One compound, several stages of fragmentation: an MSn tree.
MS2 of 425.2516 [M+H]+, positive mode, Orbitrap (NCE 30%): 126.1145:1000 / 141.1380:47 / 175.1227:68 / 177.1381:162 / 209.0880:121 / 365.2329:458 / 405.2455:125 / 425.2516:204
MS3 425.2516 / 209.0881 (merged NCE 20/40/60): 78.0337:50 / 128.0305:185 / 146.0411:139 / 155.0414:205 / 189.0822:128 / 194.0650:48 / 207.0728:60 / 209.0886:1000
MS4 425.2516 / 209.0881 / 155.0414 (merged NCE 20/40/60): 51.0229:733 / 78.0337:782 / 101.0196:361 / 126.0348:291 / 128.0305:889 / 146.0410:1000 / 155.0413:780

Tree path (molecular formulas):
C22H32F3N4O+, minus C11H21FN2O gives C11H11F2N2+, minus C4H6 gives C7H5F2N2+
Elemental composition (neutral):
C22H31F3N4O
Write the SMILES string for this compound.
C(#CCN1CCN(C(C)C)CC1)COC1CCN(c2ccc(C(F)(F)F)nc2)CC1
